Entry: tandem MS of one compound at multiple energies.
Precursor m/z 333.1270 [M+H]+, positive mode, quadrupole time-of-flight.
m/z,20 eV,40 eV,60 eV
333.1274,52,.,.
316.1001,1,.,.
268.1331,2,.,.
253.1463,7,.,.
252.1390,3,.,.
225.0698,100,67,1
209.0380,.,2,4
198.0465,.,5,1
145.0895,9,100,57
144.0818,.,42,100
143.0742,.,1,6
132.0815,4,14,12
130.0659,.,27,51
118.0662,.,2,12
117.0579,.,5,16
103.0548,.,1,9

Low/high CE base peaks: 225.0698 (C10H13N2O2S+) / 144.0818 (C10H10N+).
Q: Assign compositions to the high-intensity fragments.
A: 225.0698 C10H13N2O2S+; 145.0895 C10H11N+; 144.0818 C10H10N+; 132.0815 C9H10N+; 130.0659 C9H8N+; 118.0662 C8H8N+; 117.0579 C8H7N+
Q: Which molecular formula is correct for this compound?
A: C17H20N2O3S
Q: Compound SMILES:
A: O(CCN1CCc2cc(S(N)(=O)=O)ccc21)c1ccccc1C
